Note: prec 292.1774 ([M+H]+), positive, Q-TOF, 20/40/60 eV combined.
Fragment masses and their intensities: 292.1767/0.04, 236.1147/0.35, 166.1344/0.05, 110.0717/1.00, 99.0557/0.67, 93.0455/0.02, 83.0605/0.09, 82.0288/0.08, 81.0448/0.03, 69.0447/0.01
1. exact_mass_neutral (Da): 291.1695
2. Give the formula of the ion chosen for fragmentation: C14H22N5O2+
3. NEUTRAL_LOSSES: C4H8 (butene) to 236.1147
4. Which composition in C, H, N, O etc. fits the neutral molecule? C14H21N5O2
5. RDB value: 7
6. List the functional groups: amide, pyrazole
7. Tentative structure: Cc1cc(NC(=O)C(C)Nc2cnn(C(C)(C)C)c2)on1
